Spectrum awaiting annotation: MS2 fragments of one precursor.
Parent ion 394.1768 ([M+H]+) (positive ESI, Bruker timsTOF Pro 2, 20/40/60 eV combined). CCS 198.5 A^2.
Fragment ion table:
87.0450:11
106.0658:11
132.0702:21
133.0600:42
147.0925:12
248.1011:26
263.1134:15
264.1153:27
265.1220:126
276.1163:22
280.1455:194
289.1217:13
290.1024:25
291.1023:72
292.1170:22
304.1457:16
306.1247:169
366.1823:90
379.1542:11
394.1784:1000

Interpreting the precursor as [M+H]+ gives M = 394.1768 - 1.0073, i.e. 393.1695 Da.
10 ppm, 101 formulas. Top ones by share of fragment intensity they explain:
C11H28FN5O7S +0.4 ppm, 88%
C13H25FN7O4P +1.4 ppm, 94%
C22H23N3O4 +1.7 ppm, 95%
C20H25F2N3OS +2.2 ppm, 88%
C12H29F2N5O3S2 +3.9 ppm, 88%
Equal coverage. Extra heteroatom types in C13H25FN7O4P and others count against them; C22H23N3O4 stands (+1.7 ppm, RDBE 13).
Which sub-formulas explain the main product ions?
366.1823 C21H24N3O3+, loss of carbon monoxide (CO)
306.1247 C18H16N3O2+, loss of C4H8O2
280.1455 C17H18N3O+, loss of C5H6O3
Fragment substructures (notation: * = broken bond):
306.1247 *C(=O)Nc1cc(-c2ccccc2OC)nn1-c1ccc(C)cc1
280.1455 *Nc1cc(-c2ccccc2OC)nn1-c1ccc(C)cc1
The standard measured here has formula C22H23N3O4 and structure COc1ccccc1-c1cc(NC(=O)C2COCCO2)n(-c2ccc(C)cc2)n1.
